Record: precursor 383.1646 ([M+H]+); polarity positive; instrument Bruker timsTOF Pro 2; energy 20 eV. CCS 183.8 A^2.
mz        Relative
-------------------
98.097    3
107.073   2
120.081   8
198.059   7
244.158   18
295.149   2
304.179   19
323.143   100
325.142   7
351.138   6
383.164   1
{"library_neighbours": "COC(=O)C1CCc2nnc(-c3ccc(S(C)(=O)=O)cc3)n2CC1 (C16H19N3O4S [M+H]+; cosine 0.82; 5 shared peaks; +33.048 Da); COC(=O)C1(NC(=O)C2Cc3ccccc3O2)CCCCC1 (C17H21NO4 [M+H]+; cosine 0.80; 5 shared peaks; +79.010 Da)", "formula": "C18H26N2O5S", "groups": "ester, amide, methoxy, aniline nitrogen, sulfonamide, benzene ring", "smiles": "COC(=O)C1(NC(=O)CN(c2ccccc2C)S(C)(=O)=O)CCCCC1"}
